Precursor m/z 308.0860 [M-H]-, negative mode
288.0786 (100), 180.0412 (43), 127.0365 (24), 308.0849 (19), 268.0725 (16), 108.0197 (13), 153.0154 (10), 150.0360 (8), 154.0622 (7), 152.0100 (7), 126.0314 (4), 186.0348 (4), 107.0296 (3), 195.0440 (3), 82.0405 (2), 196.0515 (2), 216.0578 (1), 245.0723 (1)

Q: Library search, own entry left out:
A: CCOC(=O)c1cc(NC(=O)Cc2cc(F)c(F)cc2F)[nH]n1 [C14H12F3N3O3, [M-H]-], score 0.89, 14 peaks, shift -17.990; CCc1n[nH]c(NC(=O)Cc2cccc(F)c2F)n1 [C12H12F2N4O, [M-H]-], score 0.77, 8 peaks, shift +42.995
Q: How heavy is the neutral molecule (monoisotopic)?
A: 309.0925
Q: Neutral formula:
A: C14H13F2N3O3
Q: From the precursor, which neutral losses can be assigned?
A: FH (hydrogen fluoride) to 288.0786
Q: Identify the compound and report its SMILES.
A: CCOC(=O)c1cc(NC(=O)Cc2cccc(F)c2F)[nH]n1
Q: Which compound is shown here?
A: ethyl 5-[2-(2,3-difluorophenyl)acetamido]-1H-pyrazole-3-carboxylate
Q: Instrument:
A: Bruker timsTOF Pro 2
Q: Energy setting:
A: stepped 20/40/60 eV
Q: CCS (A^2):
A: 183.8
